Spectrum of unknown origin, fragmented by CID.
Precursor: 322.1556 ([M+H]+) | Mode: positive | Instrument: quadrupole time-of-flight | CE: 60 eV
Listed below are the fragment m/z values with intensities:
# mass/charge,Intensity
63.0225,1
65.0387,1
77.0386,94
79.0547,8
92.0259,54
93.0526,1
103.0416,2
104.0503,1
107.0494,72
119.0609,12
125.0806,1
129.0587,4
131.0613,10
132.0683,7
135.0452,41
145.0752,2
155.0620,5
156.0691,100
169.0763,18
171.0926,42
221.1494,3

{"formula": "C19H19N3O2", "smiles": "COc1cccc(C(=O)N2CCCC2c2nc3ccccc3[nH]2)c1", "name": "2-[1-(3-methoxybenzoyl)pyrrolidin-2-yl]-1H-1,3-benzodiazole"}
